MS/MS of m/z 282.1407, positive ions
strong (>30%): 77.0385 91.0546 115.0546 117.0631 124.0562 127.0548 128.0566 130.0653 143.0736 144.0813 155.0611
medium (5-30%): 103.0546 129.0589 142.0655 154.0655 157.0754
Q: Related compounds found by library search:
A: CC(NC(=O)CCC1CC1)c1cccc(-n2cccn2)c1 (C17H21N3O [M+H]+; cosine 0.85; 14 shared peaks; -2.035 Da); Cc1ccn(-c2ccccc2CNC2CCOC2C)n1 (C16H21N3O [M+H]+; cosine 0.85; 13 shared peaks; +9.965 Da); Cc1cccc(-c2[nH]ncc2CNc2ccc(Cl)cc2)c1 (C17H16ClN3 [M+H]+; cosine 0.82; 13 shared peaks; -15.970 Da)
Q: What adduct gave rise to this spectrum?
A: [M+H]+
Q: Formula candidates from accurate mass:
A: C17H16FN3 (+2.1 ppm), C9H20FN5O2S (+4.4 ppm), C9H15N9O2 (-5.1 ppm); 19 CHNOPSFCl formulas within 10 ppm
Q: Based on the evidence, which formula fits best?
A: C17H16FN3
Q: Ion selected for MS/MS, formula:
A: C17H17FN3+
Q: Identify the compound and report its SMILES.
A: Cc1ccc(-c2n[nH]cc2CNc2ccccc2F)cc1
Q: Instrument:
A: Bruker timsTOF Pro 2
Q: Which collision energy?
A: 60 eV
Q: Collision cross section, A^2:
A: 170.6
